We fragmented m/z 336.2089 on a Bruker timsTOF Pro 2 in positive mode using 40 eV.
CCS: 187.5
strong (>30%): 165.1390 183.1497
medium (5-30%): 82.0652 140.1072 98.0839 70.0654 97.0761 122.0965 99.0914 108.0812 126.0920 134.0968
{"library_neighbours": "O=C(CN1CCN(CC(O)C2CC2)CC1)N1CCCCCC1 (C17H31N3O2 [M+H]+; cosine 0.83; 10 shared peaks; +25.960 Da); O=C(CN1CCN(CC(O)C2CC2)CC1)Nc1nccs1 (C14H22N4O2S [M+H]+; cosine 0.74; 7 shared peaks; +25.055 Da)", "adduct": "[M+H]+", "formula": "C18H26FN3O2", "groups": "amide, alcohol, tertiary amine, benzene ring, piperazine, aryl fluoride", "smiles": "O=C(CCN1CCN(C2CCCC2O)CC1)Nc1cccc(F)c1"}
